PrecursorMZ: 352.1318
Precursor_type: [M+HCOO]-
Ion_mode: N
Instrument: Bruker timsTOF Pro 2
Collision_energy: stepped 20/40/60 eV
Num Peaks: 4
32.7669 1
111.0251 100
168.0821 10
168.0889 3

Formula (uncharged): C15H18FN3O3. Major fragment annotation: 111.0251 C6H4FO-. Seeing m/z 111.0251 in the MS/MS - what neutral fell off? C10H15N3O4. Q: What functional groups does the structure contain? urea, benzene ring, aryl fluoride. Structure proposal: Cc1cc(CNC(=O)NCC(C)Oc2cccc(F)c2)no1.
